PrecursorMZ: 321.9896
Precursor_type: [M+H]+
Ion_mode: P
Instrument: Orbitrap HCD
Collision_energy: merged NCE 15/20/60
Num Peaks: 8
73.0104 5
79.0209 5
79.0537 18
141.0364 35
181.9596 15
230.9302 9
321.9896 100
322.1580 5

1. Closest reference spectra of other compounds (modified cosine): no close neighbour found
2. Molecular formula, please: C14H12BrNOS
3. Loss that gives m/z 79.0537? C8H6BrNOS
4. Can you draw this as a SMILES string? S=c1nc(-c2ccc(Br)cc2)oc2c1CCCC2
